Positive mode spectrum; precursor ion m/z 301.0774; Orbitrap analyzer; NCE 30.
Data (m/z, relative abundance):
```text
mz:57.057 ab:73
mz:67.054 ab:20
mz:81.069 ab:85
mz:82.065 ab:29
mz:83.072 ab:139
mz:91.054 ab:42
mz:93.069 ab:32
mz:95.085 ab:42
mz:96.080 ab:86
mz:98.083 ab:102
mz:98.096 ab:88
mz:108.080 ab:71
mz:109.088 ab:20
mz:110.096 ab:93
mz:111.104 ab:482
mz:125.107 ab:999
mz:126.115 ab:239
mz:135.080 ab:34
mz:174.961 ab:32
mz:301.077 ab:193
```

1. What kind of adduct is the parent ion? [M+H]+
2. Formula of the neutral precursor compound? C13H17ClN2O2S
3. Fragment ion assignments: 126.115 C7H14N2+; 125.107 C7H13N2+; 111.104 C7H13N+; 110.096 C7H12N+; 98.096 C6H12N+; 98.083 C5H10N2+; 96.080 C6H10N+; 83.072 C5H9N+
4. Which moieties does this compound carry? sulfonamide, benzene ring, aryl chloride
5. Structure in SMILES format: O=S(=O)(NN=C1CCCCCC1)c1ccc(Cl)cc1
